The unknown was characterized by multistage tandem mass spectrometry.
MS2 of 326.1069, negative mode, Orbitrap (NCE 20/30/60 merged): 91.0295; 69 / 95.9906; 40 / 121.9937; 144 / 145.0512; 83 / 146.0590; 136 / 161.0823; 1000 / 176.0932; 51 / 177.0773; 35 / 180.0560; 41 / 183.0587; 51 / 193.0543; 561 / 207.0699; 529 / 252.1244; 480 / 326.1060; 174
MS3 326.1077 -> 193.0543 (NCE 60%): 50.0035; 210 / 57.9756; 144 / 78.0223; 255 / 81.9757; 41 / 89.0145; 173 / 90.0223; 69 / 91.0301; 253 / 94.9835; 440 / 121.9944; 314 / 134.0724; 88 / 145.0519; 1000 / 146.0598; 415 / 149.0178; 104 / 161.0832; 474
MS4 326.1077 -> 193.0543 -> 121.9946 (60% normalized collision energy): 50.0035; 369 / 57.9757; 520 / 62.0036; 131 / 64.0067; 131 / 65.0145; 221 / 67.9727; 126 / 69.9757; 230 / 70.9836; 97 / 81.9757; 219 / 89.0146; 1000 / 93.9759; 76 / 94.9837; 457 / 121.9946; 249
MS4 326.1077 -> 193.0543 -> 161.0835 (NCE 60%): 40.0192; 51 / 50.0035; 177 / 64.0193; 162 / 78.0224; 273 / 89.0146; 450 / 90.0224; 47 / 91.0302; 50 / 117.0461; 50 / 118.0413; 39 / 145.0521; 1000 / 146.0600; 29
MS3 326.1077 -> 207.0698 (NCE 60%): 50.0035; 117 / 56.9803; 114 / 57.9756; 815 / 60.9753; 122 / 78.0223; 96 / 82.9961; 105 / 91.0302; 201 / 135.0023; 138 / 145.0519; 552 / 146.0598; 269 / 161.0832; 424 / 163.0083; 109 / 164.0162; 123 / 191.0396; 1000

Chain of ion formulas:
C16H16N5OS- -(C8H7NO)-> C8H9N4S- -(S)-> C8H9N4-
C16H16N5OS- -(C7H5NO)-> C9H11N4S-
1. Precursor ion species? [M-H]-
2. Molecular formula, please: C16H17N5OS
3. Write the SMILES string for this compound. CC(C)c1nnc2ccc(SCC(=O)Nc3ccccc3)nn12
